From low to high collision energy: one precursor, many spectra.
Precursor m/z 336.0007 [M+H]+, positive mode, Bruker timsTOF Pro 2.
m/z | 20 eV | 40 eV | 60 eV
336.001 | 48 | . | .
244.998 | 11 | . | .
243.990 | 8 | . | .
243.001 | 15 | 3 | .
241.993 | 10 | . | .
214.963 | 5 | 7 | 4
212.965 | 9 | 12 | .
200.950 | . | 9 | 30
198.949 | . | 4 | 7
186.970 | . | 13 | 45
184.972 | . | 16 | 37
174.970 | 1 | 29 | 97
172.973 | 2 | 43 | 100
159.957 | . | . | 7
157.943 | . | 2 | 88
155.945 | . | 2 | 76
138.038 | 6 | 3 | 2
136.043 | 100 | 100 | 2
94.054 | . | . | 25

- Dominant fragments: 212.965 C7H6BrN2O+; 184.972 C6H6BrN2+; 155.945 C5H3BrN+; 136.043 C4H10NO2S+
- Composition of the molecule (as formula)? C10H14BrN3O3S
- SMILES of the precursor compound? CCS(=O)(=O)N(C)CC(=O)Nc1ccc(Br)cn1
